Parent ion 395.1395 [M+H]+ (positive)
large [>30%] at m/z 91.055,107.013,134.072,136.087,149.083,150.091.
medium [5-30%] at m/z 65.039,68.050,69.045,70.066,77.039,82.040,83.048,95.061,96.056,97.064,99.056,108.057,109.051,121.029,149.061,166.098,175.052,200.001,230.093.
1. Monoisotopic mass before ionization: 394.1311
2. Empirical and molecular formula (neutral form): C17H22N4O5S
3. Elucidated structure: COCc1nc2n(n1)CCCC2NS(=O)(=O)c1ccc2c(c1)OCCCO2
4. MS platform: Bruker timsTOF Pro 2
5. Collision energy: 60 eV
6. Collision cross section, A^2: 194.4
